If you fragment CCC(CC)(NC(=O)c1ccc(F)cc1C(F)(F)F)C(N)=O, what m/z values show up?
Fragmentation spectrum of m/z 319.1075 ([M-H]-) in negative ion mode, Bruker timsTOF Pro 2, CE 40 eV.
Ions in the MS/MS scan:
163.018:100[C7H3F4-] 143.011:11[C7H2F3-] 126.044:9[C5H6N2O2-] 155.083:8[C7H11N2O2-] 111.020:7 123.005:3[C7HF2-]
